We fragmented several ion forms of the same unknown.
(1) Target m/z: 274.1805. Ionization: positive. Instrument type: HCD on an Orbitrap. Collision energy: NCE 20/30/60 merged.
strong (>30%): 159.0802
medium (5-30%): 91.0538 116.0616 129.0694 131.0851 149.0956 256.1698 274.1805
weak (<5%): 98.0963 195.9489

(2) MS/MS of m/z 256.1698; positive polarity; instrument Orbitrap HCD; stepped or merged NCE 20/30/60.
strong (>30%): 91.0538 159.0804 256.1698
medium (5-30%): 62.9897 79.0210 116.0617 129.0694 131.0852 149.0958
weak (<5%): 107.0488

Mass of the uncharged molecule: 273.1732 from 274.1805 as [M+H]+; 273.1731 from 256.1698 as [M+H-H2O]+.
formula	C17H23NO2
fragments	from the [M+H]+ precursor, 256.1698 C17H22NO+; 159.0802 C11H11O+; 131.0851 C10H11+; 129.0694 C10H9+; 91.0538 C7H7+
smiles	CC1(O)CCCN(C(=O)c2ccc3c(c2)CCCC3)C1
